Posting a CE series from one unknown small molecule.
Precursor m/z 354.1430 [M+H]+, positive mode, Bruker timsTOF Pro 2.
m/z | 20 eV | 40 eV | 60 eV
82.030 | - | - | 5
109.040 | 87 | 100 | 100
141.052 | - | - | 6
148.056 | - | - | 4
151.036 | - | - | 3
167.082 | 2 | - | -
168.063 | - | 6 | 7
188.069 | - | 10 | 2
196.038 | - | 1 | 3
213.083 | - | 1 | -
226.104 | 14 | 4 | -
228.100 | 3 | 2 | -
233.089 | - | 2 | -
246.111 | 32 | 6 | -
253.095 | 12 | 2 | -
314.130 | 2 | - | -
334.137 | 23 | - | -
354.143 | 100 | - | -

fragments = 334.137 C17H18F2N3O2+, 246.111 C12H15F3NO+, 188.069 C9H9F3N+
formula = C17H18F3N3O2
smiles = C1(C)COC(c2cccc(C(F)(F)F)c2)CN1C(=O)c1cn[nH]c1C
